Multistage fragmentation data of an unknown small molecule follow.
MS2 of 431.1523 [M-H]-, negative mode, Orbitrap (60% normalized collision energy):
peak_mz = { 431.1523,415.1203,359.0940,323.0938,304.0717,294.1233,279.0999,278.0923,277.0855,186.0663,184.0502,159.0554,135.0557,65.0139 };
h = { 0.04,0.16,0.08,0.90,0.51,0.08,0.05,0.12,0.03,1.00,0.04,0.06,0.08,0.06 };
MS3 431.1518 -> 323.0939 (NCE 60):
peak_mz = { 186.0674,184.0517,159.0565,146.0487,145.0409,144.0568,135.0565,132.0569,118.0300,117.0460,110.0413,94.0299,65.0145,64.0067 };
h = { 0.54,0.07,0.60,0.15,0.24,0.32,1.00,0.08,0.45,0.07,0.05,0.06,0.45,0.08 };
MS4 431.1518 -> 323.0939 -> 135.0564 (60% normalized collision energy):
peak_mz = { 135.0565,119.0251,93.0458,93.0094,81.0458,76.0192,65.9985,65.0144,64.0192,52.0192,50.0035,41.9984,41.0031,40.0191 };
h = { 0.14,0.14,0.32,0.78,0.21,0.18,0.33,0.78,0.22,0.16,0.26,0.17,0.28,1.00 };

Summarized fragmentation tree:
C24H20FN4O3- -(C4H9FO2)-> C20H11N4O-
Question: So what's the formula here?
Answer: C24H21FN4O3
Question: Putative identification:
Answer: N-(4-FLUOROPHENYL)-9-(4-METHOXYPHENYL)-8-OXO-4H,5H,6H,7H,8H,9H-PYRAZOLO[3,2-B]QUINAZOLINE-3-CARBOXAMIDE
Question: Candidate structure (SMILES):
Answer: COc1ccc(C2C3=C(CCCC3=O)Nc3c(C(=O)Nc4ccc(F)cc4)cnn32)cc1
